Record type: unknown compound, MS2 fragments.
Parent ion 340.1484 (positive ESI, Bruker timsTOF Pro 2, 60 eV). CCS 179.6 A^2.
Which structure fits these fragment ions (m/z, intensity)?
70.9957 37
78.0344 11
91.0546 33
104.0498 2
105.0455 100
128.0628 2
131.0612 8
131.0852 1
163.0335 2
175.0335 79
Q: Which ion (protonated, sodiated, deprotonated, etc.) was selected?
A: [M+H]+
Q: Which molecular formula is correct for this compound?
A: C19H21N3OS
Q: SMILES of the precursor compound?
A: CC(CO)(CNCc1csc(-c2ccccn2)n1)c1ccccc1
